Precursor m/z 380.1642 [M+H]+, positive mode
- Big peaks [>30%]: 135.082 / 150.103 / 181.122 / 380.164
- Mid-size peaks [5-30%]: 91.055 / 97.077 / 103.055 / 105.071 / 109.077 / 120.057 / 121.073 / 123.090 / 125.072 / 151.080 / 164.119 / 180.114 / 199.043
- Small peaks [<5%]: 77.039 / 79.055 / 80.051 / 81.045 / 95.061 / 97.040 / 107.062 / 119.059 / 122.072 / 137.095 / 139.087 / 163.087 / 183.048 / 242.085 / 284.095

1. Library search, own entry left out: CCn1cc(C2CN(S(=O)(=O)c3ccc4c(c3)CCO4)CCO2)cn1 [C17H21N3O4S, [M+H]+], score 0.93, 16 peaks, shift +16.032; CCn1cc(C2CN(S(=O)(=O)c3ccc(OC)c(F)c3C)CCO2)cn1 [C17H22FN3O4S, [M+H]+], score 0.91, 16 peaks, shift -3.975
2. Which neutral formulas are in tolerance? C18H31ClFNS2 (-0.3 ppm), C26H21NO2 (-0.8 ppm), C18H25N3O4S (+0.9 ppm), C17H28F2NO2PS (+6.0 ppm); 87 CHNOPSFCl formulas within 10 ppm
3. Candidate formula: C18H25N3O4S
4. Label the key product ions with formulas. 180.114 C9H14N3O+, 164.119 C9H14N3+, 150.103 C8H12N3+, 125.072 C6H9N2O+, 123.090 C7H11N2+
5. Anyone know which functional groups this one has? methoxy; sulfonamide; benzene ring; morpholine; pyrazole
6. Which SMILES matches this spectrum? CCn1cc(C2CN(S(=O)(=O)c3cc(C)c(OC)cc3C)CCO2)cn1
7. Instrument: Bruker timsTOF Pro 2
8. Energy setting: stepped 20/40/60 eV
9. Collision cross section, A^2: 192.0
